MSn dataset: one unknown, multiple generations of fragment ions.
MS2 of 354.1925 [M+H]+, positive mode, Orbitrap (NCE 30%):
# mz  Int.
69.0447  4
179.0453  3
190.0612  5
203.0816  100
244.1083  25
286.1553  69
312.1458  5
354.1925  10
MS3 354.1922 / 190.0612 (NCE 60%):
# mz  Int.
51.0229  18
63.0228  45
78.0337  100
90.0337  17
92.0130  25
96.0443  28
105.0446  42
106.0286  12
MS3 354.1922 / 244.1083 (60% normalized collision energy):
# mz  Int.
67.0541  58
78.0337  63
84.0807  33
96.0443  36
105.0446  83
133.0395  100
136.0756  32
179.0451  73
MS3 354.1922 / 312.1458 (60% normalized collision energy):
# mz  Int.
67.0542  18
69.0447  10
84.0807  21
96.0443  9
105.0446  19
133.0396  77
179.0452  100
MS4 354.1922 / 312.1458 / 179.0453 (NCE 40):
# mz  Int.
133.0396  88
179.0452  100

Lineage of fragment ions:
C19H24N5O2+, minus C10H16N2 gives C9H8N3O2+
C19H24N5O2+, minus C6H10N2 gives C13H14N3O2+
C19H24N5O2+, minus C3H6 gives C16H18N5O2+
FORMULA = C19H23N5O2
SMILES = C1CC(n2ccnc2)CN(C(=O)c2cc(C)nc3onc(C(C)C)c23)C1
